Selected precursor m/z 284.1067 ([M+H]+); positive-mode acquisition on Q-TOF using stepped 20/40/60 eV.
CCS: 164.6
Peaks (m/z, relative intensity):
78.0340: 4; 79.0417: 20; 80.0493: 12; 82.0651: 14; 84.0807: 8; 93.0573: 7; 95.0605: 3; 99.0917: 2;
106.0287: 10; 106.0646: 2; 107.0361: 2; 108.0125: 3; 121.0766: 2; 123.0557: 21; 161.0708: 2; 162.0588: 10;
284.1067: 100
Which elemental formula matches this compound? C12H17N3O3S. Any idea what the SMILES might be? CS(=O)(=O)N1CCC(NC(=O)c2ccncc2)CC1.
